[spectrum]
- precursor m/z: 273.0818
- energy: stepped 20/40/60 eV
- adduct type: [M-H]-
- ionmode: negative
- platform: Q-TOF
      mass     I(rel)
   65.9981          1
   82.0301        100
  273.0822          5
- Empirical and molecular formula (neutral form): C13H14N4OS
- Give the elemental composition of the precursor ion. C13H13N4OS-
- Which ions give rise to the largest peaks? 82.0301 C4H4NO-
- Degrees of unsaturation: 9
- Canonical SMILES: CCc1nc(NCc2nocc2C)c2ccsc2n1
